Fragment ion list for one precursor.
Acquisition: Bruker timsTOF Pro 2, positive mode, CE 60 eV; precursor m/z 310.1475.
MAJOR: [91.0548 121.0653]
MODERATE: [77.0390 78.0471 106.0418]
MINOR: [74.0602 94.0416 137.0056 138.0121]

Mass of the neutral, [M+H]+ basis: 310.1475 - 1.0073 = 309.1402 Da
Candidates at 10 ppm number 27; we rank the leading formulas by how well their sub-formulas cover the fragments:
C16H23NO3S +1.2 ppm, 100%
C11H18F3N5O2 -3.4 ppm, 100%
C12H22F2N3O2P -5.0 ppm, 100%
C14H20FN5S -6.9 ppm, 100%
C12H19N7OS +9.8 ppm, 100%
Both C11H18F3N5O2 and C16H23NO3S rationalize the MS/MS pattern to the same extent, and the correct formula is C16H23NO3S (+1.2 ppm, RDBE 6).
Explaining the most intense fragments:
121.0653 C8H9O+, loss of C8H15NO2S
106.0418 C7H6O+, loss of C9H18NO2S
91.0548 C7H7+, loss of C9H17NO3S; benzyl/tropylium
78.0471 C6H6+, loss of C10H18NO3S
77.0390 C6H5+, loss of C10H19NO3S; phenyl
Each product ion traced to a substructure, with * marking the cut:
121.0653 *Cc1cccc(OC)c1
106.0418 *c1cccc(OC)c1
91.0548 *Cc1cccc(*)c1
78.0471 *c1cccc(*)c1
This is N-cyclopentyl-2-[(3-methoxyphenyl)methanesulfinyl]propanamide (C16H23NO3S): c1ccc(CS(=O)C(C)C(=O)NC2CCCC2)cc1OC
